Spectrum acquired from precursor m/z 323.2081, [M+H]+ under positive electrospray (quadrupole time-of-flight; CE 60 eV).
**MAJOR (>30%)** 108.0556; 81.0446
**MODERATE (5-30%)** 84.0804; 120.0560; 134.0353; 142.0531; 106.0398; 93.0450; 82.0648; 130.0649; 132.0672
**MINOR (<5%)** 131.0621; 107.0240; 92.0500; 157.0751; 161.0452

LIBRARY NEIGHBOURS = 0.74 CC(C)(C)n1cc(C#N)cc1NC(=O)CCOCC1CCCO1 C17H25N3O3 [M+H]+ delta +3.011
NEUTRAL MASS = 322.2005
FORMULA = C16H26N4O3
GROUPS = alcohol; methoxy; nitrile; urea
SMILES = COCCC(C)(O)CNC(=O)Nc1cc(C#N)cn1C(C)(C)C
